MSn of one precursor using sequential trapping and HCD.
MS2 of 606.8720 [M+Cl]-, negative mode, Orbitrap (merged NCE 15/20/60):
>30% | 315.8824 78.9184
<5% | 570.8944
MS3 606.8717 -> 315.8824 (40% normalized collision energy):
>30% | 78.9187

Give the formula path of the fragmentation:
C16H8Br2ClF6N6O- -(C9H4ClF6NO)-> C7H4Br2N5-
FORMULA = C16H8Br2F6N6O
SMILES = O=C(Nc1cc(C(F)(F)F)cc(C(F)(F)F)c1)Nc1c(Br)cc(Br)cc1-c1nn[nH]n1
